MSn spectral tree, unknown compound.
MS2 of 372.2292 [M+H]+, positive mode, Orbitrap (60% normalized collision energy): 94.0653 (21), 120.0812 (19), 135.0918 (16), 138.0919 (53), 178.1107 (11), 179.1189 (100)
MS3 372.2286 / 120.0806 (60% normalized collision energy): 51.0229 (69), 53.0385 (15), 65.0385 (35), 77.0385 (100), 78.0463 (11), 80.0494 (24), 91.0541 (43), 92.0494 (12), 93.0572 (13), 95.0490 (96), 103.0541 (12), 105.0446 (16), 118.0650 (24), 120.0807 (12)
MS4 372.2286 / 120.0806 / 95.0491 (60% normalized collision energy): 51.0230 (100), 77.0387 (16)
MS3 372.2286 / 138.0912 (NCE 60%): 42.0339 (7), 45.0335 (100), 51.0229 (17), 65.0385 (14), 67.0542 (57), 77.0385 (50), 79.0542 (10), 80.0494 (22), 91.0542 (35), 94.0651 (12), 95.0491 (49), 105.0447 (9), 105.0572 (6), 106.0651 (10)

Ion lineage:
C21H30N3O3+, minus C13H20N2O3 gives C8H10N+
C21H30N3O3+, minus C13H18N2O2 gives C8H12NO+
1. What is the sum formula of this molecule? C21H29N3O3
2. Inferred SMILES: Cc1nc2c(n1CCO)CCC(NC(=O)Cc1cccc(OC(C)C)c1)C2
